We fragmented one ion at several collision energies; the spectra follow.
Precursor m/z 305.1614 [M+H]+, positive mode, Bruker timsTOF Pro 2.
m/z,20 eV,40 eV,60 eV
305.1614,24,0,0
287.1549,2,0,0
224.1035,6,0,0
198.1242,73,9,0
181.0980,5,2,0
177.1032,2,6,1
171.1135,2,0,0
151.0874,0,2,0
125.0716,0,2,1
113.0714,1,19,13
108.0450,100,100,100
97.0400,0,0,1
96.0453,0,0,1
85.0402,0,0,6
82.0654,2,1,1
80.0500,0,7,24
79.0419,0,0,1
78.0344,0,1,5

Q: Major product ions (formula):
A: 198.1242 C9H16N3O2+, 113.0714 C5H9N2O+, 108.0450 C6H6NO+, 80.0500 C5H6N+
Q: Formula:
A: C15H20N4O3
Q: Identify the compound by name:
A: N-[(3S,4S)-4-[(1-ethyl-1H-pyrazol-4-yl)oxy]oxolan-3-yl]-3-methyl-1H-pyrrole-2-carboxamide
Q: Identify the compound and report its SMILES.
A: Cc1cc[nH]c1C(=O)NC1COCC1Oc1cnn(CC)c1
